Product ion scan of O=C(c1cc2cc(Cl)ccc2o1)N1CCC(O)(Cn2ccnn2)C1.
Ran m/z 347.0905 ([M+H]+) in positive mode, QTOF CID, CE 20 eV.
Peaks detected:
82.0657 2
83.0496 2
178.9903 100
195.0885 4
196.0169 31
208.0169 3
248.0484 17
260.0482 14
264.0429 11
278.0582 8
319.0846 7
347.0908 57
